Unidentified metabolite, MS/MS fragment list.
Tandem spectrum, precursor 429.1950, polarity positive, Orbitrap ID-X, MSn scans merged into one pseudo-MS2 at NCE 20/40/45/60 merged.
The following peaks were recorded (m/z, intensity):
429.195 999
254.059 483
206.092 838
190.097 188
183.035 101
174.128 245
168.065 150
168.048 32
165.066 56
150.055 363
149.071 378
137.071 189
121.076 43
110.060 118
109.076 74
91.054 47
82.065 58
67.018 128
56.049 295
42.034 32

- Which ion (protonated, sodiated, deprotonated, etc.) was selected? [M+H]+
- Monoisotopic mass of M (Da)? 428.1882
- Deduce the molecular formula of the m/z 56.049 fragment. C3H6N+
- Give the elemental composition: C22H28N4O3S
- Notes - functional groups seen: sulfonamide, benzene ring, piperidine
- Output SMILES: C1CC(Cc2ccccc2)CCN1S(=O)(=O)c1c(-c2nnc(C)o2)c(C)n(C)c1C
